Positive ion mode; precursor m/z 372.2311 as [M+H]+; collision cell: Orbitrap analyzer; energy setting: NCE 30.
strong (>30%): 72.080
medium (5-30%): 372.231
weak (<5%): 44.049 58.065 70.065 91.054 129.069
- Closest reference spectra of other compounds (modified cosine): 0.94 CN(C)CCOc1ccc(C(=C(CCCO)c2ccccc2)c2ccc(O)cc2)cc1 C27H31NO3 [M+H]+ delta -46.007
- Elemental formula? C26H29NO
- What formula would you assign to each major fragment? 129.069 C10H9+, 72.080 C4H10N+
- What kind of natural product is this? Shikimates and Phenylpropanoids / Flavonoids / Chalcones
- Key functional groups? tertiary amine, benzene ring
- What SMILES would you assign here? CCC(=C(c1ccccc1)c1ccc(OCCN(C)C)cc1)c1ccccc1
- Identity: tamoxifen
- Occurrence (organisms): Streptomyces nigra, Aspergillus sclerotiorum
